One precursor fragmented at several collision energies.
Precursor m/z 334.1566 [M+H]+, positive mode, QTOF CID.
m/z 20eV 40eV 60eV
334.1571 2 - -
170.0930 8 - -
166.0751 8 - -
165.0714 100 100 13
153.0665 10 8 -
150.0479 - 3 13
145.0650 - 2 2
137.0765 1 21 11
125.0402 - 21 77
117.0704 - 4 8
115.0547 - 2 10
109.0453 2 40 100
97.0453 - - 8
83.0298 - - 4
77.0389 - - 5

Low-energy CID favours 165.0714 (C10H10FO+), whereas high-energy CID favours 109.0453 (C7H6F+).
Question: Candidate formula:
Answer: C17H20FN3O3
Question: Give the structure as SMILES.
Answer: C1(NC(=O)CCCc2nc(C)no2)CCCOc2cc(F)ccc21
